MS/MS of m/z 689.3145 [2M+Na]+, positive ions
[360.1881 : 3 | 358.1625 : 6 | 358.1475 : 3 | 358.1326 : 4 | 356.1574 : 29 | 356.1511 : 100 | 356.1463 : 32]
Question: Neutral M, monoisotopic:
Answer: 333.1623
Question: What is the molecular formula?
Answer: C16H23N5OS
Question: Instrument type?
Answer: Bruker timsTOF Pro 2
Question: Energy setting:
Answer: 20 eV
Question: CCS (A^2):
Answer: 254.2
